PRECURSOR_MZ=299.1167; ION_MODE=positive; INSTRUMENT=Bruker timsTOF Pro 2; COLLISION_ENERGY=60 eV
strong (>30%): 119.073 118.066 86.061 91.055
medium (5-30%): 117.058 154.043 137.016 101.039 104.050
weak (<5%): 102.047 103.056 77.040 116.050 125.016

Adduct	[M+H]+
Neutral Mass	298.1084
Precursor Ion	C14H20ClN2O3+
Fragments	119.073 C8H9N+, 118.066 C8H8N+, 117.058 C8H7N+, 91.055 C7H7+, 86.061 C4H8NO+
Diagnostic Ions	91.055 = benzyl/tropylium
Formula	C14H19ClN2O3
Rdbe	6
Groups	amide; methoxy; secondary amine; benzene ring; morpholine; aryl chloride
Smiles	Clc1ccccc1C(CNC(=O)C1COCCN1)OC
